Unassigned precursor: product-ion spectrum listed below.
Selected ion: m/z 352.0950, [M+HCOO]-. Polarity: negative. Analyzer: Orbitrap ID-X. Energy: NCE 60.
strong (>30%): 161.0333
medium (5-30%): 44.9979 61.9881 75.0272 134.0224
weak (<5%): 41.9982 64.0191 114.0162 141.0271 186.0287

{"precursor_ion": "C13H17F3N3O3S-", "diagnostic_ions": "41.9982 = cyanate", "formula": "C12H16F3N3OS", "groups": "urea, thioether, pyridine, trifluoromethyl", "smiles": "CC(C)SCCNC(=O)Nc1cc(C(F)(F)F)ccn1"}
